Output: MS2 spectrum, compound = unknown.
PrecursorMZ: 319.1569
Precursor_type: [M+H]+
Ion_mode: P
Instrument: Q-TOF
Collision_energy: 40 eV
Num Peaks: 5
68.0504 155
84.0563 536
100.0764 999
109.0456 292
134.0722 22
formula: C16H19FN4O2
smiles: COC1CC(c2nncn2C)N(C(=O)Cc2ccccc2F)C1
